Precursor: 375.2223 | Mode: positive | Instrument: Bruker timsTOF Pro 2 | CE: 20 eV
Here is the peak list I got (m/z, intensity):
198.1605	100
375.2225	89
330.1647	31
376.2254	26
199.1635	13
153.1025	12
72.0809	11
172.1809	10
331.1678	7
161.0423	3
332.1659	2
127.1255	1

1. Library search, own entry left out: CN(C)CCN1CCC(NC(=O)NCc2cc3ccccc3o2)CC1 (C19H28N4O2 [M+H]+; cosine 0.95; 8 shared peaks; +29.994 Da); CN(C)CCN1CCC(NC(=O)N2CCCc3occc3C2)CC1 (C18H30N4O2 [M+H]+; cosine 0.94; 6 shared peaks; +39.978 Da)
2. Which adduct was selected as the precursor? [M+H]+
3. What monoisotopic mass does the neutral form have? 374.2140
4. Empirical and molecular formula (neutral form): C20H30N4OS
5. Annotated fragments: 330.1647 C18H24N3OS+; 198.1605 C10H20N3O+; 172.1809 C9H22N3+; 153.1025 C8H13N2O+; 72.0809 C4H10N+
6. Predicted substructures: tertiary amine, urea, benzene ring, piperidine, thiophene
7. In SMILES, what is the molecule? CN(C)CCN1CCC(NC(=O)NC(C)c2cc3ccccc3s2)CC1
